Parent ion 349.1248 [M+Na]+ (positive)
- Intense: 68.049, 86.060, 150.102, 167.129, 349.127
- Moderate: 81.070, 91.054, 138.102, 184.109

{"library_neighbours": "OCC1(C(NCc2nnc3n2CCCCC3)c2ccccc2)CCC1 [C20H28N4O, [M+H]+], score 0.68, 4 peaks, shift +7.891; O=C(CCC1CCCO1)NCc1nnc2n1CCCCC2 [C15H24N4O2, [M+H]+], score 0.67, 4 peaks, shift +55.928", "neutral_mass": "326.1354", "formula": "C15H17F3N4O", "precursor_ion": "C15H17F3N4NaO+", "smiles": "CCC(=O)NCc1cn(C(C)c2ccc(C(F)(F)F)cc2)nn1", "instrument": "Orbitrap ID-X", "collision_energy": "stepped or merged NCE 20/30/60"}
